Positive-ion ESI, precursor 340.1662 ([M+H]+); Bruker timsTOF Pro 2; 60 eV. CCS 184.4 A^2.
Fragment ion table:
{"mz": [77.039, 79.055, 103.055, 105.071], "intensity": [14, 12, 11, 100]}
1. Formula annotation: C19H21N3O3
2. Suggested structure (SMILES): Cc1cccc(Cn2cccc(C(=O)N3CCC(C(N)=O)C3)c2=O)c1
